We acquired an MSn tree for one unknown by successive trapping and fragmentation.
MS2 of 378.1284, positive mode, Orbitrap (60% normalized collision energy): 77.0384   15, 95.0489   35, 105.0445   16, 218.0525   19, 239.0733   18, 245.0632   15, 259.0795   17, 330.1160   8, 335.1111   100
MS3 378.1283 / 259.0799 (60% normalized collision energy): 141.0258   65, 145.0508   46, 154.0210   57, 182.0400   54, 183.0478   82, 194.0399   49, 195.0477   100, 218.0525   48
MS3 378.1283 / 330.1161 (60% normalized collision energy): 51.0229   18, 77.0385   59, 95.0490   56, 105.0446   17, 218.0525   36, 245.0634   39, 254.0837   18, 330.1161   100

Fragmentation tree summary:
C16H15F3N7O+, minus FHN2 gives C16H14F2N5O+
Adduct: [M+H]+
Formula: C16H14F3N7O
Name: 4-[5-(1-phenyl-1H-tetraazol-5-yl)-4-(trifluoromethyl)-2-pyrimidinyl]morpholine
Smiles: FC(F)(F)c1nc(N2CCOCC2)ncc1-c1nnnn1-c1ccccc1
